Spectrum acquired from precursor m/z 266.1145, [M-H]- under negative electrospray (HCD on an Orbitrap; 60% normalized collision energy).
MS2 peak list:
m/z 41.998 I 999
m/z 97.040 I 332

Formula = C12H17N3O4
Groups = urea
Smiles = Cc1cc(NC(=O)NCC2CC3COCC3O2)on1
